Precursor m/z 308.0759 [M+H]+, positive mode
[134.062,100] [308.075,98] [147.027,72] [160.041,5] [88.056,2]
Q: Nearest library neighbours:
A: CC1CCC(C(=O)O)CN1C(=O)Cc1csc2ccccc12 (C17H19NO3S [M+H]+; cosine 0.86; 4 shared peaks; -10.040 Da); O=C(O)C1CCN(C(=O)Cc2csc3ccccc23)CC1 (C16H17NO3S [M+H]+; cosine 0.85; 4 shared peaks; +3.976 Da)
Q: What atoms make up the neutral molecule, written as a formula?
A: C15H14FNO3S
Q: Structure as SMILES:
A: O=C(Cc1csc2ccccc12)N1CCC(F)(C(=O)O)C1
Q: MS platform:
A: Bruker timsTOF Pro 2
Q: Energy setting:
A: 20 eV
Q: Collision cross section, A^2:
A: 169.9
